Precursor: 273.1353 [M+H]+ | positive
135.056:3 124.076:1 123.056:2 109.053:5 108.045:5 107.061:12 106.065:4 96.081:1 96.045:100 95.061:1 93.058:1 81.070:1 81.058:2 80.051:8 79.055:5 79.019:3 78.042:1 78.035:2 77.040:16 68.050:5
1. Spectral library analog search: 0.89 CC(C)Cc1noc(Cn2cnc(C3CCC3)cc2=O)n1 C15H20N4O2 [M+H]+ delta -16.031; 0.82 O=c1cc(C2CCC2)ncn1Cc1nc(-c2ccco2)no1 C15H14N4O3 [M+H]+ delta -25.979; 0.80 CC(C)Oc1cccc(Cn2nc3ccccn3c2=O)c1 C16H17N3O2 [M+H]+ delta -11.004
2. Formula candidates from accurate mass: C8H22Cl2N6 (-1.0 ppm), C14H16N4O2 (+2.6 ppm), C11H20N4O2S (-9.8 ppm); 20 CHNOPSFCl formulas within 10 ppm
3. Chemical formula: C14H16N4O2
4. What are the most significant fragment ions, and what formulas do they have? 108.045 C6H6NO+; 107.061 C6H7N2+
5. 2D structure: O=c1cc(C2CCC2)ncn1Cc1nc(C2CC2)no1
6. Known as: 6-cyclobutyl-3-[(3-cyclopropyl-1,2,4-oxadiazol-5-yl)methyl]-3,4-dihydropyrimidin-4-one
7. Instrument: Bruker timsTOF Pro 2
8. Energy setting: 60 eV
9. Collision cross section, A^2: 170.0
